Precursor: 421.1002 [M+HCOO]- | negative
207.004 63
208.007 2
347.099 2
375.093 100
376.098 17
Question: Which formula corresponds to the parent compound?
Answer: C19H21ClN2O2S
Question: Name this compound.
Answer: N-{1-[5-(3-chlorophenyl)-4-methylthiophene-2-carbonyl]piperidin-3-yl}acetamide
Question: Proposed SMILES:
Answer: CC(=O)NC1CCCN(C(=O)c2cc(C)c(-c3cccc(Cl)c3)s2)C1
Question: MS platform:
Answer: Bruker timsTOF Pro 2
Question: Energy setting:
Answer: stepped 20/40/60 eV
Question: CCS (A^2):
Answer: 206.2
